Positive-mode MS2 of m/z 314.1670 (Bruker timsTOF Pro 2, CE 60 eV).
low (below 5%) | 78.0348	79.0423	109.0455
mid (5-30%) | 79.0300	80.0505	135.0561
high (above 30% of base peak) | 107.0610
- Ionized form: [M+H]+
- Which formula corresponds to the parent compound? C18H20FN3O
- Compound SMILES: O=C(CCc1ccncn1)N1CCC(Cc2ccc(F)cc2)C1
